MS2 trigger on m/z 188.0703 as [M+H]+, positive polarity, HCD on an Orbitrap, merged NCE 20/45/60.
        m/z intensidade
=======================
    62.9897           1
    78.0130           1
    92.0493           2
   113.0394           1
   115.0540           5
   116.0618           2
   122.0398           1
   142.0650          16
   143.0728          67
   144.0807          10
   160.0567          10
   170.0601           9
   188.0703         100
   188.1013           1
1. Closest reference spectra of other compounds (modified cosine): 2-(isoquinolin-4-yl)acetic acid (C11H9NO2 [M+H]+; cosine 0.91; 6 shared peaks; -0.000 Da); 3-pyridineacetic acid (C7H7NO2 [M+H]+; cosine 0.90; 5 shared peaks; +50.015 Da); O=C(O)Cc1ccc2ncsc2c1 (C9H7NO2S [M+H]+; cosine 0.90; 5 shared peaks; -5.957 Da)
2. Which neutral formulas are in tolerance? C11H9NO2 (-1.6 ppm), C6H10ClN5 (+2.9 ppm)
3. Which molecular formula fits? C11H9NO2
4. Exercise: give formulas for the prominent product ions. 170.0601 C11H8NO+, 144.0807 C10H10N+, 143.0728 C10H9N+, 142.0650 C10H8N+
5. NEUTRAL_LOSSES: H2O (water) to 170.0601, CO2 (carbon dioxide) to 144.0807, CH2O2 (formic acid (or H2O + CO)) to 142.0650
6. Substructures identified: carboxylic acid; benzene ring; pyridine
7. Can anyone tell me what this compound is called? 2-(isoquinolin-6-yl)acetic acid
8. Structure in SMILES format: c12ccc(CC(=O)O)cc1ccnc2
